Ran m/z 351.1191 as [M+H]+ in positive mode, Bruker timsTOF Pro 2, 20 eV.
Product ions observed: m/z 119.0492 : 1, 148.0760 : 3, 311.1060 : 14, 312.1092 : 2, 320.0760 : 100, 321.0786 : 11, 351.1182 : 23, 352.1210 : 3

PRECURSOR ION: C15H14F3N6O+
FORMULA: C15H13F3N6O
SMILES: C(F)(F)(F)c1nc(NCc2cccc(C(=O)NC)c2)c2nc[nH]c2n1
